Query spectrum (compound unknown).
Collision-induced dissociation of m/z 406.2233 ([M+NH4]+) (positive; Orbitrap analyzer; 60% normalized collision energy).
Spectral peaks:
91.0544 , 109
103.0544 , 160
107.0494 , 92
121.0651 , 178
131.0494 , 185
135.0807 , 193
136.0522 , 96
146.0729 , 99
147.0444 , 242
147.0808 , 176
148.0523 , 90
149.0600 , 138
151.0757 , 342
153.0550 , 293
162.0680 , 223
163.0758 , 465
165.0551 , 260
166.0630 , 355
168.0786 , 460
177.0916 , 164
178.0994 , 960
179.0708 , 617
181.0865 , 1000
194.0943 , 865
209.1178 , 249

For [M+NH4]+ the neutral molecule weighs 406.2233 - 18.0338 = 388.1895.
Mass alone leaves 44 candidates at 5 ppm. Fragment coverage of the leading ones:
C15H28N6O4S +0.5 ppm, 95%
C22H28O6 +2.3 ppm, 100%
C20H25FN4O3 -4.1 ppm, 100%
Equal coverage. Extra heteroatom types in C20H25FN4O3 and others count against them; C22H28O6 stands (+2.3 ppm, RDBE 9).
Major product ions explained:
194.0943 C11H14O3+, loss of C11H18NO3
181.0865 C10H13O3+, loss of C12H19NO3
179.0708 C10H11O3+, loss of C12H21NO3
178.0994 C11H14O2+, loss of C11H18NO4
168.0786 C9H12O3+, loss of C13H20NO3
166.0630 C9H10O3+, loss of C13H22NO3
163.0758 C10H11O2+, loss of C12H21NO4
153.0550 C8H9O3+, loss of C14H23NO3
151.0757 C9H11O2+, loss of C13H21NO4
The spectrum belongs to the C22H28O6 compound COc1cc(C=CCO)ccc1OC(C)Cc1cc(OC)c(OC)c(OC)c1.
